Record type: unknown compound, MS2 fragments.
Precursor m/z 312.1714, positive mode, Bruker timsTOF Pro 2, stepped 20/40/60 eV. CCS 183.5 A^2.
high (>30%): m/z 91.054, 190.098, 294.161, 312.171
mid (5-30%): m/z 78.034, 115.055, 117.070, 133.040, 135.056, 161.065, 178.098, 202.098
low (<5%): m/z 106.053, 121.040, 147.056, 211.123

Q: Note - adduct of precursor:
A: [M+H]+
Q: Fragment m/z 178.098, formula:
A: C9H12N3O+
Q: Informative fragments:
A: 91.054 = benzyl/tropylium
Q: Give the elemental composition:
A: C18H21N3O2
Q: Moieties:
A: amide, alcohol, aniline nitrogen, benzene ring, pyridine
Q: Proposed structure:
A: C=CCNC(=O)c1ccc(NCC(O)Cc2ccccc2)nc1
